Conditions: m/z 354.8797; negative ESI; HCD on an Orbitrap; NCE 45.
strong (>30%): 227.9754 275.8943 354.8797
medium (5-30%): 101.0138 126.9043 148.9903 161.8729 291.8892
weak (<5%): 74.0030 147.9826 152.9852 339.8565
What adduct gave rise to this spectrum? [M-H]-
Provide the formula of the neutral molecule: C8H6ClIN2O2S
Parent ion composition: C8H5ClIN2O2S-
Give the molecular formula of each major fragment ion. 275.8943 C7H2ClIN2-; 227.9754 C8H5ClN2O2S-; 148.9903 C7H2ClN2-; 147.9826 C7HClN2-; 126.9043 I-
SMILES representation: CS(=O)(=O)c1nc2cc(I)c(Cl)cc2[nH]1
